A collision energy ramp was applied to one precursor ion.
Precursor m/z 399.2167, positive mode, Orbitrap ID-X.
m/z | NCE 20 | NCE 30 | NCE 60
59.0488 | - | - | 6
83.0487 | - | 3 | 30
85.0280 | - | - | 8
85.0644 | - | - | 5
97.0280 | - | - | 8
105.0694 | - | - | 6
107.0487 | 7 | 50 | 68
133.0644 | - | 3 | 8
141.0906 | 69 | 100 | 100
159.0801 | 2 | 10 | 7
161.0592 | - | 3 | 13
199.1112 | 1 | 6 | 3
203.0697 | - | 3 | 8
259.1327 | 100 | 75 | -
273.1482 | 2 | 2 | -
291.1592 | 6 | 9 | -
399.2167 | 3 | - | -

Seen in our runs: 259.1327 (C16H19O3+) tops the low-energy scan, 141.0906 (C8H13O2+) tops the high-energy scan.
Adduct: [M+H]+
Formula: C24H30O5
Smiles: COc1ccccc1C1C2=C(CC(C)(C)CC2=O)OC2(O)CC(C)(C)CC(=O)C12
